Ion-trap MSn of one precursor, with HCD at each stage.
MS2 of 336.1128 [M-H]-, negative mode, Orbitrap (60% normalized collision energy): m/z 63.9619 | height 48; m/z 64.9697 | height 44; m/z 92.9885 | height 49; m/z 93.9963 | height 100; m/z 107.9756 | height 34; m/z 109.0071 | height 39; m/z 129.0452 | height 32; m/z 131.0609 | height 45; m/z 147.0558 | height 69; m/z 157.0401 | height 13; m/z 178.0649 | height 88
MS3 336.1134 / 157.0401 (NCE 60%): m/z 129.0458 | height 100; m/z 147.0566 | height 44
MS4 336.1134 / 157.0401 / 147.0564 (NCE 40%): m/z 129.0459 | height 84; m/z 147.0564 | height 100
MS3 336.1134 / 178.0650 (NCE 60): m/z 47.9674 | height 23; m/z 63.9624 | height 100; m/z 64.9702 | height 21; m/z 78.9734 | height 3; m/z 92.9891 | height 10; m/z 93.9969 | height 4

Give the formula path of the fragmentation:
C14H18N5O3S-, minus C9H6N2O gives C5H12N3O2S-
Write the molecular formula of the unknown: C14H19N5O3S. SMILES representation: CNS(=O)(=O)N1CCN(C(=O)Cc2c[nH]c3ncccc23)CC1.
